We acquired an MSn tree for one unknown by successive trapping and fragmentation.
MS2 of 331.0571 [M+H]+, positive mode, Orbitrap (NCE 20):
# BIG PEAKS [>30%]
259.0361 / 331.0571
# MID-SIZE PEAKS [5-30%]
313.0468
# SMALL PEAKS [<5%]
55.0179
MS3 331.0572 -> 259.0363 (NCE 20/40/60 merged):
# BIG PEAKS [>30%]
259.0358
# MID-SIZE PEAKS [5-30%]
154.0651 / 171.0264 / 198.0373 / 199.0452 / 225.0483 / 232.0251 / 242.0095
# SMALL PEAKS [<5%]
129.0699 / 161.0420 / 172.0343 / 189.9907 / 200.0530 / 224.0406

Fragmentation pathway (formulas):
C16H15N2O2S2+ -(C3H4O2)-> C13H11N2S2+
{"formula": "C16H14N2O2S2", "class": "Organoheterocyclic compounds > Thienopyrimidines", "smiles": "c1(C)ccc(-c2csc3ncnc(SCCC(=O)O)c23)cc1", "name": "TTP 22"}
